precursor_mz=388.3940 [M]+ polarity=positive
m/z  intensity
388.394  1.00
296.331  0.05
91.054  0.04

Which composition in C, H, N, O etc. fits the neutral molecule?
C27H50N+
What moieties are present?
quaternary ammonium; benzene ring; long alkyl chain
What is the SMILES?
CCCCCCCCCCCCCCCCCC[N+](C)(C)Cc1ccccc1
What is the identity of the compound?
N-Benzyldimethylstearyl ammonium
Which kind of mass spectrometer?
Orbitrap ID-X
CE:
NCE 20
